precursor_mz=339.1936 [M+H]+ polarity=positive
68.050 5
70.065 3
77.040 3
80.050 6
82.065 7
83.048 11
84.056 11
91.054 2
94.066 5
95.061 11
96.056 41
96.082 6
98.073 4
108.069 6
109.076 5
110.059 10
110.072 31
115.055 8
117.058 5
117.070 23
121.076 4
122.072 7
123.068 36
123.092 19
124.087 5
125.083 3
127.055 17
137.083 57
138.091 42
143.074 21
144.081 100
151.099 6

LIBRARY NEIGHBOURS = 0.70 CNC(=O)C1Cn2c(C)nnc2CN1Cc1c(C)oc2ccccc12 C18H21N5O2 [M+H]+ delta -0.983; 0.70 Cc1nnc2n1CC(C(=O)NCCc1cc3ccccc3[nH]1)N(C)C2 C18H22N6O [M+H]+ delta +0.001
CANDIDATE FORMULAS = C18H22N6O (+2.4 ppm), C10H23F5N6O (+2.9 ppm), C14H30N2O5S (-3.6 ppm); 35 CHNOPSFCl formulas within 10 ppm
FORMULA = C18H22N6O
SMILES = c1ccc2[nH]cc(CCNC(=O)CN3CCn4c(C)nnc4C3)c2c1
INSTRUMENT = Bruker timsTOF Pro 2
COLLISION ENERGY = 60 eV
CCS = 169.8
